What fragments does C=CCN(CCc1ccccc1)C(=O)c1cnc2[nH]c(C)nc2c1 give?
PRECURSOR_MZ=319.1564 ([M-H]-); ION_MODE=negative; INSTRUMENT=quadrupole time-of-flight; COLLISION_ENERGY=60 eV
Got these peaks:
116.025 (3, C6H2N3-), 130.042 (36, C7H4N3-), 131.049 (100, C9H7O-), 157.053 (20, C8H5N4-), 159.042 (2, C8H5N3O-), 160.052 (5, C8H6N3O-), 185.047 (12, C9H5N4O-), 187.062 (9, C9H7N4O-), 198.055 (5, C10H6N4O-), 227.094 (13, C12H11N4O-)
CCS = 183.3
